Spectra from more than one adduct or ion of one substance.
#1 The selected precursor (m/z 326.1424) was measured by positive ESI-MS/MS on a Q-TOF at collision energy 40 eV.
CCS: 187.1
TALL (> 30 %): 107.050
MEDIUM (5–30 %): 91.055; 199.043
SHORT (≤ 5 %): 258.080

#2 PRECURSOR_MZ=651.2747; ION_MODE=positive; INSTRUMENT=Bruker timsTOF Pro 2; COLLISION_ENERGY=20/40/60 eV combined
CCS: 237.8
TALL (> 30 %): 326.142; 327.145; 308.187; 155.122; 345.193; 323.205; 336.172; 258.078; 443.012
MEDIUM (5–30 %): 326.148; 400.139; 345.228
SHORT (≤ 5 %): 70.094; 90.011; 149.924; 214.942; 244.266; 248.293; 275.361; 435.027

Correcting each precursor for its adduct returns 325.1351 from 326.1424 as [M+H]+, 325.1337 from 651.2747 as [2M+H]+.
FORMULA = C16H23NO4S
FRAGMENTS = from the [2M+H]+ precursor, 326.142 C16H24NO4S+, 258.078 C11H16NO4S+
SMILES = O=S(=O)(CCO)c1ccc(CNC2COC3(CCC3)C2)cc1
